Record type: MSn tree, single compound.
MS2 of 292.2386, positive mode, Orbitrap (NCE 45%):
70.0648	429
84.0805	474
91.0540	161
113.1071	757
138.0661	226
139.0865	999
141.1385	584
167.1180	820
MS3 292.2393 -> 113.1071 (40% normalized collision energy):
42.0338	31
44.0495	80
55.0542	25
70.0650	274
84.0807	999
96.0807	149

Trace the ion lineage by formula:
C17H30N3O+ -(C11H17NO)-> C6H13N2+
{"adduct": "[M+H]+", "formula": "C17H29N3O", "smiles": "C1C2CCC1(CNC(=O)N1CCC(N3CCCC3)C1)CC2"}
